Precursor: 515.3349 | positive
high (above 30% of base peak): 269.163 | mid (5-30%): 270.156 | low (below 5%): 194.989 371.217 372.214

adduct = [2M+Na]+
formula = C15H22N2O
instrument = Bruker timsTOF Pro 2
collision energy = stepped 20/40 eV
ccs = 245.1
